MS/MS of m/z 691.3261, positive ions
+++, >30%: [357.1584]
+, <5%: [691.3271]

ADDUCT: [2M+Na]+
FORMULA: C21H22N2O2
FRAGMENTS: 357.1584 C21H22N2NaO2+
INSTRUMENT: Bruker timsTOF Pro 2
COLLISION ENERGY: 20 eV
CCS: 264.9
